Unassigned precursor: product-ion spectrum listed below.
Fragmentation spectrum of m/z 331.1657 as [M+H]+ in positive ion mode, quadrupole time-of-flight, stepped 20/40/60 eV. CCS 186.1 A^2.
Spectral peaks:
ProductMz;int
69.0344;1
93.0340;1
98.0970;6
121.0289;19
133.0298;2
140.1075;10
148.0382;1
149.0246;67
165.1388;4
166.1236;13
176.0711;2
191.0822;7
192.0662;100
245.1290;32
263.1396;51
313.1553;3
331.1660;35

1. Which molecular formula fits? C18H22N2O4
2. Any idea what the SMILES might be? CC1(C)CN(C(=O)C2CC2)CCN1C(=O)c1cccc(C(=O)O)c1
